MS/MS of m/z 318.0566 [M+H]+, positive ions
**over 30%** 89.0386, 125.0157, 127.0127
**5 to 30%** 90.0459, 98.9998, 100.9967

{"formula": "C13H16ClNO4S", "precursor_ion": "C13H17ClNO4S+", "fragments": "125.0157 C7H6Cl+, 90.0459 C7H6+, 89.0386 C7H5+", "rdbe": "6", "smiles": "c1cccc(Cl)c1COC(=O)CN1CCS(=O)(=O)CC1", "instrument": "Bruker timsTOF Pro 2", "collision_energy": "60 eV", "ccs": "173.7"}
